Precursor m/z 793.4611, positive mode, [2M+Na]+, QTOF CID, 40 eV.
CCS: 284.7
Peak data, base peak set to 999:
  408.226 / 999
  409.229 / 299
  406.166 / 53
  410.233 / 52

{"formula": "C22H31N3O3"}
